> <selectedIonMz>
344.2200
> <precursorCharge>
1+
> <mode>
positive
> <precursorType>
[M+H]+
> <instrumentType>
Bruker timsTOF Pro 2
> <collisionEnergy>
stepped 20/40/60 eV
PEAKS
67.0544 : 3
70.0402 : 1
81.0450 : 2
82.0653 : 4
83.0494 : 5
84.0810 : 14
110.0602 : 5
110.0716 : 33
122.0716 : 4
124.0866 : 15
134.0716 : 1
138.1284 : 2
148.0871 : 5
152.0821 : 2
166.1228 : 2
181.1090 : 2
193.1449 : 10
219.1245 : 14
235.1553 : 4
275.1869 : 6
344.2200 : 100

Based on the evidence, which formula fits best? C17H25N7O. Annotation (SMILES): CC(C)C(C(=O)N1CCC(N(C)c2cccnn2)CC1)n1cncn1.
